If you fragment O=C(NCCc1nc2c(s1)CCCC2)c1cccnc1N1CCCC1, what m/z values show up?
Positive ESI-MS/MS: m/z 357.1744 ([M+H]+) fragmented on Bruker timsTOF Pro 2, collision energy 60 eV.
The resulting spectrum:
m/e        Abund
157.077    1.000
156.069    0.483
130.066    0.363
175.087    0.244
147.056    0.126
166.069    0.110
128.050    0.089
131.062    0.076
155.061    0.073
78.035     0.067
106.029    0.057
CCS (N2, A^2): 189.4
